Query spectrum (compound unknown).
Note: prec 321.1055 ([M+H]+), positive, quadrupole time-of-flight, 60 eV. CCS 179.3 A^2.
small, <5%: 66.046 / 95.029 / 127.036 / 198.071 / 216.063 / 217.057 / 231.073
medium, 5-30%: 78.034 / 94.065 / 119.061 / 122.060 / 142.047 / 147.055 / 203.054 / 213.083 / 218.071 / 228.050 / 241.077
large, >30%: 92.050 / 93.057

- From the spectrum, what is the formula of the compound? C16H14F2N2O3
- Please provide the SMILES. COC(=O)C(NC(=O)c1ccc(C)nc1)c1cc(F)ccc1F
